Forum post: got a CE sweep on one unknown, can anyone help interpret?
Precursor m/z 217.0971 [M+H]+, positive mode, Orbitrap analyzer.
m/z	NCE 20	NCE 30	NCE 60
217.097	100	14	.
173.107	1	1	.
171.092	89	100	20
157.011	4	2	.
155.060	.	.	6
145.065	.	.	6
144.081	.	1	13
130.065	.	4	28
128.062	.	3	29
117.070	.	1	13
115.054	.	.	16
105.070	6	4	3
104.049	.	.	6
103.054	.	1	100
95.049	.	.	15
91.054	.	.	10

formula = C12H12N2O2
smiles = Cc1nn(CC(=O)O)cc1-c1ccccc1
